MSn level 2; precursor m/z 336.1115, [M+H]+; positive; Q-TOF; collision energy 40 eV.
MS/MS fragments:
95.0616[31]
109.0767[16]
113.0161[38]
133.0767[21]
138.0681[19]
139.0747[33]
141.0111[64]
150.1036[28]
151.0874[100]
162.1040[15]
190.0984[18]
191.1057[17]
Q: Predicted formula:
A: C16H18ClN3O3
Q: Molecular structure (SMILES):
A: Cn1nccc1C1OCCC1NC(=O)COc1ccccc1Cl
